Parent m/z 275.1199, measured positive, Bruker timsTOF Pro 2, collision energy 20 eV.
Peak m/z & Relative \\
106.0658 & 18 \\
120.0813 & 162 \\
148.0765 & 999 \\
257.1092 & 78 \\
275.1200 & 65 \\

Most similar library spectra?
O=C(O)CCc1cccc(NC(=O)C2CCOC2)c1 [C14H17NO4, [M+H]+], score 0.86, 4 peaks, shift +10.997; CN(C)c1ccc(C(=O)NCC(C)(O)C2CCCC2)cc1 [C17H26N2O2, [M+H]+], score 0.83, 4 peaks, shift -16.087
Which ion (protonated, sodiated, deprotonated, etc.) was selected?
[M+H]+
What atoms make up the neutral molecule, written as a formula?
C15H15FN2O2
What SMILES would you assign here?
O=C(CCCc1ccccn1)Nc1cc(F)ccc1O
